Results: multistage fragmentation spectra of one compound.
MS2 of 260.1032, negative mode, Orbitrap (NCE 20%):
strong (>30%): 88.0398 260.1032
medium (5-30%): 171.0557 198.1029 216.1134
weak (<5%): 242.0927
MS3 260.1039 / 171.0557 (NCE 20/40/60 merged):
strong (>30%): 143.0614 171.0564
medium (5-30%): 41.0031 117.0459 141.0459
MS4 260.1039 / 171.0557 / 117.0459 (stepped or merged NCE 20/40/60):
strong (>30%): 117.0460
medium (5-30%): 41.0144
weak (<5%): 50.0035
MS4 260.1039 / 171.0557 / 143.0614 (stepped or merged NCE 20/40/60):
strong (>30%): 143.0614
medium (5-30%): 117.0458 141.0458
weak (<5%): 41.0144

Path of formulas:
C13H14N3O3-, minus C3H7NO2 gives C10H7N2O-, minus C3H2O gives C7H5N2-
C13H14N3O3-, minus C3H7NO2 gives C10H7N2O-, minus CO gives C9H7N2-
1. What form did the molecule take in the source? [M-H]-
2. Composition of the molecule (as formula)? C13H15N3O3
3. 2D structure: CC(NC(=O)CCc1nc2ccccc2[nH]1)C(=O)O
